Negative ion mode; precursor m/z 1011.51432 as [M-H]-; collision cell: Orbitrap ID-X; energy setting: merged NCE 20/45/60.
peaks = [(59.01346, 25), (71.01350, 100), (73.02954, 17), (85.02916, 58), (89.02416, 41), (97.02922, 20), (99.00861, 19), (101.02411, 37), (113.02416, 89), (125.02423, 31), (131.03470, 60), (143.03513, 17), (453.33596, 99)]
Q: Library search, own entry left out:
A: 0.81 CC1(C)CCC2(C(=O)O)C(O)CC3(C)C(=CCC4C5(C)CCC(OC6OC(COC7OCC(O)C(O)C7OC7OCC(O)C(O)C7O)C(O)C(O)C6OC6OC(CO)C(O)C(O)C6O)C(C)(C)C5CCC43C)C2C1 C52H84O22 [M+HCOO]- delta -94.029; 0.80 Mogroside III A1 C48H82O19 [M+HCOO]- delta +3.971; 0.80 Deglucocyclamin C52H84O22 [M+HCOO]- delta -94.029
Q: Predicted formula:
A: C51H80O20
Q: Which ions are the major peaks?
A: 453.33596 C30H45O3-; 131.03470 C5H7O4-; 113.02416 C5H5O3-; 85.02916 C4H5O2-; 71.01350 C3H3O2-
Q: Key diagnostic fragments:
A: 113.02416 = hexuronic-acid or hexose ring fragment, 59.01346 = acetate or sugar cross-ring ion
Q: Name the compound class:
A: Lipids and lipid-like molecules > Prenol lipids > Terpene glycosides
Q: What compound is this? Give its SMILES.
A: O(C1OCC(O)C(O)C1O)C1C(O)COC(OCC2OC(OC3CCC4(C)C(CCC5(C)C4CC=C4C6C(C)C(=C)CCC6(C(=O)O)CCC45C)C3(C)C)C(O)C(O)C2OC2OCC(O)C(O)C2O)C1O
